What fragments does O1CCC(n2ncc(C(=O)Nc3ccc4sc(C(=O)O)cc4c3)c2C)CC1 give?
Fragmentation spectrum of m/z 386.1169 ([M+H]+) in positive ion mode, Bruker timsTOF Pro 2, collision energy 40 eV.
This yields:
high: m/z 109.040 194.028 302.061
mid: m/z 67.055 83.061 85.066 121.040 150.038 176.017 193.098 206.027 232.008 244.007 284.050 285.037 314.061
